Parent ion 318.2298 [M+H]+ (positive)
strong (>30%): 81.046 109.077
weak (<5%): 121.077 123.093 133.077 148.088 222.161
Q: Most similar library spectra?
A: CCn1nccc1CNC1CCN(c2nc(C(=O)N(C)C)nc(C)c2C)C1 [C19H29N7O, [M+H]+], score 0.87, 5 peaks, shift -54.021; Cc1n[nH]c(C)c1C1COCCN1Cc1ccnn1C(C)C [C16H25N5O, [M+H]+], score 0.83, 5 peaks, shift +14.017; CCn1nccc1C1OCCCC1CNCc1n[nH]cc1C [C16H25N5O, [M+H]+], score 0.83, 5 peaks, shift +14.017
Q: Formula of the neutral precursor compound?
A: C17H27N5O
Q: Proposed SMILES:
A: CCn1nccc1CN1CC(CO)C(c2cnn(C(C)C)c2)C1
Q: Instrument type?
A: Bruker timsTOF Pro 2
Q: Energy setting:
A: 40 eV
Q: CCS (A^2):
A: 184.2
